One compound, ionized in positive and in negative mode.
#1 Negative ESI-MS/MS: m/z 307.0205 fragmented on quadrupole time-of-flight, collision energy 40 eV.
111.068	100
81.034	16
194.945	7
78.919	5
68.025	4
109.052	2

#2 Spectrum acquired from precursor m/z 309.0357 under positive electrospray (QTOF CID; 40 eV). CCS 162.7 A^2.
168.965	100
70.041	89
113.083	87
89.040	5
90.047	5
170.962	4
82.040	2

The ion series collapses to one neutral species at 308.0278 from 307.0205 as [M-H]-, 308.0284 from 309.0357 as [M+H]+.
formula	C12H13BrN4O
fragments	from the [M-H]- precursor, 194.945 C8H4BrO-, 111.068 C4H7N4-, 78.919 Br-, 68.025 C2H2N3-
smiles	CN(Cc1nnc[nH]1)C(=O)Cc1cccc(Br)c1
